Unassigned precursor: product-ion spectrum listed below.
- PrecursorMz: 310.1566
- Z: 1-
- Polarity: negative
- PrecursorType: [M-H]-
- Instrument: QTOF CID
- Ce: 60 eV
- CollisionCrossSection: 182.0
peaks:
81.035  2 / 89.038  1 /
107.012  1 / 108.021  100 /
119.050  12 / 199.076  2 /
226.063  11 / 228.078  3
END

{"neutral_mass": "311.1634", "precursor_ion": "C18H20N3O2-", "formula": "C18H21N3O2", "smiles": "O=C(Nc1ccnn1C1CCCCC1)c1ccc2c(c1)COC2", "name": "N-(1-cyclohexyl-1H-pyrazol-5-yl)-1,3-dihydro-2-benzofuran-5-carboxamide"}
